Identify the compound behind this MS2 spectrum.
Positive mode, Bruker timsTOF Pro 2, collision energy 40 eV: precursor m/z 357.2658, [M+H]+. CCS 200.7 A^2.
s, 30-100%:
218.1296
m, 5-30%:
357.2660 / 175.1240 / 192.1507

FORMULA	C21H32N4O
SMILES	C1CN(c2ccncc2)CCC1CNC(=O)NC1CC1C1CCCCC1
